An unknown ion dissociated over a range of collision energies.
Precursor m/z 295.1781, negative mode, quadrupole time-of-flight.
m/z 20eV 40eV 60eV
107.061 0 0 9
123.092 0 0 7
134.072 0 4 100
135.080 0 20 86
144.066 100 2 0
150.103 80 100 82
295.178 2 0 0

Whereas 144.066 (C6H10NO3-) is the most intense fragment under gentle conditions, 134.072 (C7H8N3-) prevails under harsh ones.
Determine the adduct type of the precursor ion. [M-H]-. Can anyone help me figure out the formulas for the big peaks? 150.103 C8H12N3-, 144.066 C6H10NO3-, 134.072 C7H8N3-. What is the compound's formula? C14H24N4O3. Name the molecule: 1-(2-tert-butylpyrimidin-5-yl)-3-(1-hydroxy-4-methoxybutan-2-yl)urea. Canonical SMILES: COCCC(CO)NC(=O)Nc1cnc(C(C)(C)C)nc1.
